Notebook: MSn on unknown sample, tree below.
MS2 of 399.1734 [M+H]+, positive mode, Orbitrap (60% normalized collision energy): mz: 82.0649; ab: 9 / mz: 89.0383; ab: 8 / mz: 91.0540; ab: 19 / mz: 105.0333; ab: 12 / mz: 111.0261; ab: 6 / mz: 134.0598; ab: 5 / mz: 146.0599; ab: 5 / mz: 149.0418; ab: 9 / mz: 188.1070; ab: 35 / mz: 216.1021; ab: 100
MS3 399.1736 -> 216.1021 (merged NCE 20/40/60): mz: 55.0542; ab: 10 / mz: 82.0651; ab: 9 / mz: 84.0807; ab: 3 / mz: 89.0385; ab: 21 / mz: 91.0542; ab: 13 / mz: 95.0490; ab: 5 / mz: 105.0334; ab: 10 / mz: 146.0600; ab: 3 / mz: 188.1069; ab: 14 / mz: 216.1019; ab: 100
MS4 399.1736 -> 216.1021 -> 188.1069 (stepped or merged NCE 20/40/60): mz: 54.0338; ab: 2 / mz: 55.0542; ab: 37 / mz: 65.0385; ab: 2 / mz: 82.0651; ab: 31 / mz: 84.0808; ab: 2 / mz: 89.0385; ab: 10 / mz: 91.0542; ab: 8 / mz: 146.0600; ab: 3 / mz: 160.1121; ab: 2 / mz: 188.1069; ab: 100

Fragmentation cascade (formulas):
C22H27N2O3S+ -(C9H13NOS)-> C13H14NO2+ -(CO)-> C12H14NO+
Provide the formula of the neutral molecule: C22H26N2O3S. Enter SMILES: CC1(CNC(=O)c2ccc(CN3CCCCC3=O)cc2)OCCc2sccc21.
